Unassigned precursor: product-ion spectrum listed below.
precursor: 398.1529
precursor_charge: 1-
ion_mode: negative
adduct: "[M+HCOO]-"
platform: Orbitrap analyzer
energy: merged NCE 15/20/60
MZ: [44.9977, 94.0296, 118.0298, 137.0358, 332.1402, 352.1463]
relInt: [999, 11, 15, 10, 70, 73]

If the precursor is [M+HCOO]-, then M = 398.1529 - 44.9982 = 353.1547 Da.
Elemental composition C17H21F2N3O3 (-1.1 ppm, RDBE 8), picked from 29 formulas within 5 ppm.
Reading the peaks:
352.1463 C17H20F2N3O3-, loss of formic acid from the adduct (CH2O2)
332.1402 C17H19FN3O3-, loss of CH3FO2
ID: O=C(NC1CC1)C1CCCN(C(=O)c2cccc(OCC(F)F)n2)C1  FORMULA: C17H21F2N3O3
